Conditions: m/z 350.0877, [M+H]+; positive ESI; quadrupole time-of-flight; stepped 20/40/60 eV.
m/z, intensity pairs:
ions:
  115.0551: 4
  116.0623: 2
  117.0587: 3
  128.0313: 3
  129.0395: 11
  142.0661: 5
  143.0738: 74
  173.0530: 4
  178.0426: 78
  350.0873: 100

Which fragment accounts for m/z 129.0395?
C6H5F2N+
Which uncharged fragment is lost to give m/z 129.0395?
C11H10ClN2O
Anyone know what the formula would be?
C17H14ClF2N3O
Annotated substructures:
amide, benzene ring, pyridine, indole, aryl chloride
Molecular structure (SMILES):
O=C(NCCc1c[nH]c2ccc(Cl)cc12)C(F)(F)c1cccnc1
